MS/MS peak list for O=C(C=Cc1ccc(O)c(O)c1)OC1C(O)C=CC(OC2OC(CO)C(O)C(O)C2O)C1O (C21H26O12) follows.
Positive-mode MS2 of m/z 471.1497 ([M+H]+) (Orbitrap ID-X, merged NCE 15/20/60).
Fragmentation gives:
strong (>30%): 163.0392 291.0868
medium (5-30%): 89.0385 111.0440 117.0334 135.0441 145.0286 181.0501 309.0972
weak (<5%): 65.0385 107.0493
